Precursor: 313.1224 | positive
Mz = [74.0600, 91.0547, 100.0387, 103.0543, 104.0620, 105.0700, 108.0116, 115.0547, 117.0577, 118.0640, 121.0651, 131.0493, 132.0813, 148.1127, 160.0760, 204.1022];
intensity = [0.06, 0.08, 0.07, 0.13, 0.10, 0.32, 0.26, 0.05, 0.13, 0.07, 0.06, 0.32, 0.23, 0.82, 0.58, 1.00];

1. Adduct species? [M+H]+
2. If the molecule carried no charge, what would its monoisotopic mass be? 312.1144
3. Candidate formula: C14H20N2O4S
4. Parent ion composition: C14H21N2O4S+
5. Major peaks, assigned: 204.1022 C12H14NO2+; 160.0760 C10H10NO+; 148.1127 C10H14N+
6. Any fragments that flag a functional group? 91.0547 = benzyl/tropylium
7. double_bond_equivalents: 6
8. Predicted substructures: amide; alcohol; sulfonamide; benzene ring
9. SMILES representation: CC(C(=O)N1CC(O)C1)c1ccc(S(=O)(=O)N(C)C)cc1
10. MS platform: Bruker timsTOF Pro 2
11. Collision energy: 40 eV
12. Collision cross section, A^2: 179.0
